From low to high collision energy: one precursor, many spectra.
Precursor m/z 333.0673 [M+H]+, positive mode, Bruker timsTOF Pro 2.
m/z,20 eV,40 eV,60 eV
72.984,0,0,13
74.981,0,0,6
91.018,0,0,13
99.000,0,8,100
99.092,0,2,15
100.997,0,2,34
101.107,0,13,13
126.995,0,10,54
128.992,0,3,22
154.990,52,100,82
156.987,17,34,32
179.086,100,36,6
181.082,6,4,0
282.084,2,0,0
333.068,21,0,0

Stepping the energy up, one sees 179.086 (C6H15N2O2S+) lose its lead to 99.000 (C5H4Cl+).
1. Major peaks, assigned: 179.086 C6H15N2O2S+, 154.990 C7H4ClO2+, 126.995 C6H4ClO+, 101.107 C5H13N2+, 99.092 C5H11N2+, 99.000 C5H4Cl+, 91.018 C6H3O+
2. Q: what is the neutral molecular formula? C13H17ClN2O4S
3. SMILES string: N1(S(C)(=O)=O)CCCN(C(=O)c2ccc(O)c(Cl)c2)CC1
4. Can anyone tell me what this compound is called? 2-chloro-4-(4-methanesulfonyl-1,4-diazepane-1-carbonyl)phenol
